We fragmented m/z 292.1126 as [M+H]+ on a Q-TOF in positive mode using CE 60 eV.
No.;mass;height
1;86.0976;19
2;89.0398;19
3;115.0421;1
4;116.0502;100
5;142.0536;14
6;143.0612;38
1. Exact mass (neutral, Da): 291.1041
2. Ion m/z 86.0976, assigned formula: C5H12N+
3. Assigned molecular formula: C14H17N3O2S
4. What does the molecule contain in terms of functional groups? aniline nitrogen; sulfonamide; benzene ring; pyridine; piperidine
5. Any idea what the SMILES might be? c1cnc2c(NS(=O)(=O)N3CCCCC3)cccc2c1
